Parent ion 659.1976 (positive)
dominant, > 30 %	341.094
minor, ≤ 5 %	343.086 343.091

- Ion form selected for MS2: [2M+Na]+
- Molecular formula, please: C16H18N2O3S
- Instrument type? Bruker timsTOF Pro 2
- CE: 20 eV
- Collision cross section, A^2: 254.9
